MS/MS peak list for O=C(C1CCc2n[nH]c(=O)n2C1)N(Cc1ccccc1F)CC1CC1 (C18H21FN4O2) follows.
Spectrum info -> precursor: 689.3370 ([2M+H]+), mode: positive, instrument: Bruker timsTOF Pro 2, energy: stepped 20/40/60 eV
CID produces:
m/e, I(rel) (%)
109.045, 14
180.118, 2
291.125, 10
345.172, 100
Collision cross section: 262.6
